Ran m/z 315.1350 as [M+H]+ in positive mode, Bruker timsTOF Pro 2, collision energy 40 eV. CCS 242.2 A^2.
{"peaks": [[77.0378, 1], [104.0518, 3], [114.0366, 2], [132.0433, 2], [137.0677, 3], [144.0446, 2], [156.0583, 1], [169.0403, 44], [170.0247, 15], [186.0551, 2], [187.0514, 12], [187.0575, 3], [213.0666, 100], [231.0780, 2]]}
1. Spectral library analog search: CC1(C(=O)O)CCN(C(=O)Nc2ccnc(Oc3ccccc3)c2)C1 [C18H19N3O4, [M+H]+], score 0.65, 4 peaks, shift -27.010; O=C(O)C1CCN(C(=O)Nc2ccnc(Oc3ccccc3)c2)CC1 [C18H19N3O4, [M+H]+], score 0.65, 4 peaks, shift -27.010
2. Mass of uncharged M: 314.1267
3. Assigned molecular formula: C17H18N2O4
4. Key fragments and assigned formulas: 170.0247 C10H4NO2+
5. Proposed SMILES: O=c1c2oc3ccccc3c2ncn1CCOCC1CCCO1
